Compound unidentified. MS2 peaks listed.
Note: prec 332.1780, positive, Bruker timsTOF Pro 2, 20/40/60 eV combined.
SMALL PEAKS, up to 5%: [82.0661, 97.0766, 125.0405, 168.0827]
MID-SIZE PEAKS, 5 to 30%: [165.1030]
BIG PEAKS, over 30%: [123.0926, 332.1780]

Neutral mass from [M+H]+: 332.1780 - 1.0073 = 331.1707 Da.
formula_candidates=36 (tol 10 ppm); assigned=C18H22FN3O2; error=+3.4 ppm; rdbe=9
Peak-by-peak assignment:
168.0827 C9H11FNO+, loss of C9H12N2O
125.0405 C7H6FO+, loss of C11H17N3O
Structural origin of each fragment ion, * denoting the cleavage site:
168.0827 *N1CCOc2c(F)cccc2C1
Match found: C18H22FN3O2 / C1c2cccc(F)c2OCCN1C(=O)CC(C)c1c(C)n[nH]c1C
